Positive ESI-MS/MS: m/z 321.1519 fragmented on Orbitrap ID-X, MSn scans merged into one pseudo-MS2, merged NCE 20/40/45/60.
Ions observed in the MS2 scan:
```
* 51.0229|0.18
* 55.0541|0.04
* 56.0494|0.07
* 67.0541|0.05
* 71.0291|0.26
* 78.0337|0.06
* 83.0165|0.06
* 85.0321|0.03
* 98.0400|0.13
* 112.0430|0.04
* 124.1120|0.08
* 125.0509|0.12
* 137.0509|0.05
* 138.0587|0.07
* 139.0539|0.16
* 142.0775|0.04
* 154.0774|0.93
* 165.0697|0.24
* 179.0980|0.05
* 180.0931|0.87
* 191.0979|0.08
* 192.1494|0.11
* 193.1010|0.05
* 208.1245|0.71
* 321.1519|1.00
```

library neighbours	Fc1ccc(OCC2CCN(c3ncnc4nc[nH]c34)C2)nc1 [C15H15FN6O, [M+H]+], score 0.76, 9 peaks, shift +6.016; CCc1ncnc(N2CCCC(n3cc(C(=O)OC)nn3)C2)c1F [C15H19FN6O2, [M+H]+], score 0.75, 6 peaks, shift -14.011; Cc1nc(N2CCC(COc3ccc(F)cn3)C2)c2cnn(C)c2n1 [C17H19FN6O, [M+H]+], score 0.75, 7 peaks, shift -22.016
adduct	[M+H]+
candidate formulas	C16H26F2S2 (+0.7 ppm), C16H18F2N4O (-0.8 ppm), C11H18F6N4 (+3.3 ppm), C11H21FN6O2S (+4.8 ppm); 20 CHNOPSFCl formulas within 5 ppm
formula	C16H18F2N4O
fragments	208.1245 C11H15FN3+; 180.0931 C9H11FN3+; 154.0774 C7H9FN3+; 98.0400 C5H5FN+; 51.0229 C4H3+
groups	pyridine; pyrrolidine; pyrimidine; aryl fluoride
smiles	CCc1ncnc(N2CCC(COc3ccc(F)cn3)C2)c1F
name	4-ethyl-5-fluoro-6-(3-{[(5-fluoropyridin-2-yl)oxy]methyl}pyrrolidin-1-yl)pyrimidine
